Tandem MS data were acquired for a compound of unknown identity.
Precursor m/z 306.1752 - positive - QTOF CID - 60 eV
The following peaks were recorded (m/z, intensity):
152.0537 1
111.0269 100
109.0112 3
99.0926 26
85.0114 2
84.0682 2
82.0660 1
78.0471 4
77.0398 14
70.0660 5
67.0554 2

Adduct [M+H]+ -> M = 306.1752 - 1.0073 = 305.1679 Da
Formula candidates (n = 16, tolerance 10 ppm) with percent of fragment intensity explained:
C15H23N5S +1.7 ppm, 100%
C12H24FN5OS -2.1 ppm, 100%
C12H21F2N5O2 +5.2 ppm, 100%
C11H23N5O5 -6.5 ppm, 90%
C12H27N5S2 -9.4 ppm, 89%
Candidate C15H23N5S preferred (+1.7 ppm, RDBE 7); candidates such as C12H21F2N5O2 achieve the same coverage only with more heteroatom kinds.
The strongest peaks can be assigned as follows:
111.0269 C6H7S+, loss of C9H17N5
99.0926 C5H11N2+, loss of C10H13N3S
78.0471 C6H6+, loss of C9H18N5S
70.0660 C4H8N+, loss of C11H16N4S
Substructures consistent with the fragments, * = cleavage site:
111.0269 *C(C)c1ccsc1
99.0926 *CN1CCN(*)CC1
Identity: 1-[(4,5-dimethyl-4H-1,2,4-triazol-3-yl)methyl]-4-[1-(thiophen-3-yl)ethyl]piperazine, C15H23N5S, structure Cc1nnc(CN2CCN(C(C)c3ccsc3)CC2)n1C.
